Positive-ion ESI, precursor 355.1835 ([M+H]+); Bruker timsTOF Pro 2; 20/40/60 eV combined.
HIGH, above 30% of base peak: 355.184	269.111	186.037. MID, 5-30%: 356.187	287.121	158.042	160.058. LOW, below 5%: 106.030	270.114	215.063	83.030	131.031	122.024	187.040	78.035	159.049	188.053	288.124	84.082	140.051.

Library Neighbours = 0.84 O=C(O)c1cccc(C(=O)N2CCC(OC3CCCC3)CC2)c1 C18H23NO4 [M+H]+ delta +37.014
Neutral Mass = 354.1755
Formula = C18H24F2N2O3
Fragments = 287.121 C13H17F2N2O3+, 269.111 C13H15F2N2O2+, 186.037 C8H6F2NO2+
Smiles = C1CCC(OC2CCN(C(=O)c3ccnc(OCC(F)F)c3)CC2)C1
